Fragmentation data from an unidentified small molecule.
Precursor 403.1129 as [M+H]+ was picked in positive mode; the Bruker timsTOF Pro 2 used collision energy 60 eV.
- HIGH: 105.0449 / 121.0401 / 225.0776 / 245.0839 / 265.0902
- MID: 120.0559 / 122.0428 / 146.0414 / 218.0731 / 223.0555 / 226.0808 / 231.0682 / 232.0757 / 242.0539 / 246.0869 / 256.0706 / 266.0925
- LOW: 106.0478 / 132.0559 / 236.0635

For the [M+H]+ case the neutral comes to 403.1129 - 1.0073 = 402.1056 Da.
The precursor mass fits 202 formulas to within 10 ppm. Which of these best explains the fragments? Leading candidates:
C13H19FN8O2S2 0.0 ppm, 100%
C19H17F2N4O2P -0.2 ppm, 100%
C10H15ClF4N10O +0.3 ppm, 100%
C18H13F3N6O2 +1.0 ppm, 100%
Tied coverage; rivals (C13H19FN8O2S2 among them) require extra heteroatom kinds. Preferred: C18H13F3N6O2, +1.0 ppm, RDBE 14.
Fragment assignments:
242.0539 C10H7F3N3O+, loss of C8H7N3O
225.0776 C12H9N4O+, loss of C6H5F3N2O
146.0414 C6H6F2NO+, loss of C12H8FN5O
121.0401 C6H5N2O+, loss of C12H9F3N4O
105.0449 C6H5N2+, loss of C12H9F3N4O2
Assigned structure N#Cc1ccc(C(=O)N2CCC(c3nc(-c4cccnc4)no3)(C(F)(F)F)C2)[nH]1; molecular formula C18H13F3N6O2.
